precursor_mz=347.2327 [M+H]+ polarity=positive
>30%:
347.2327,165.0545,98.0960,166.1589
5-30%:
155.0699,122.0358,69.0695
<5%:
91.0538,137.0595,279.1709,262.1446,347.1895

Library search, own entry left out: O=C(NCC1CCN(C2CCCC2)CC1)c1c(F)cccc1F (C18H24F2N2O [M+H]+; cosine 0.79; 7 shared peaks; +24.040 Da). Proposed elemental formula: C20H30N2O3. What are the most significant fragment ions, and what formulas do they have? 279.1709 C15H23N2O3+, 166.1589 C11H20N+, 165.0545 C9H9O3+, 137.0595 C8H9O2+, 122.0358 C7H6O2+, 98.0960 C6H12N+, 91.0538 C7H7+, 69.0695 C5H9+. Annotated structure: COc1cc(OC)cc(C(=O)NCC2CCN(C3CCCC3)CC2)c1. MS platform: Orbitrap ID-X. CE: merged NCE 20/45/60.
